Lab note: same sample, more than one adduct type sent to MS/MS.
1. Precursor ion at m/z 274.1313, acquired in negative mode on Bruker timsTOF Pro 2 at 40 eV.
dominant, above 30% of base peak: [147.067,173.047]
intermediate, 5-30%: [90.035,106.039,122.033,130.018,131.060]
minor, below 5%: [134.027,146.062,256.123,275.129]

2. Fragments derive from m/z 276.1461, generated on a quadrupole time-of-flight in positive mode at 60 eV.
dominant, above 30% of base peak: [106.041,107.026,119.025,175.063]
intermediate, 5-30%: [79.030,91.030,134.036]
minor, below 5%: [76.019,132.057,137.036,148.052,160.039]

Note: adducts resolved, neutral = 275.1386 from 274.1313 as [M-H]-, 275.1388 from 276.1461 as [M+H]+.
1. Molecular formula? C13H17N5O2
2. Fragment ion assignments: from the [M+H]+ precursor, 175.063 C8H7N4O+; 132.057 C7H6N3+; 79.030 C4H3N2+
3. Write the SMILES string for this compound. Cc1nc2ccc(NC(=O)N3CCCC(O)C3)cn2n1
4. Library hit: (3S)-3-hydroxy-N-{2-methyl-[1,2,4]triazolo[1,5-a]pyridin-6-yl}piperidine-1-carboxamide
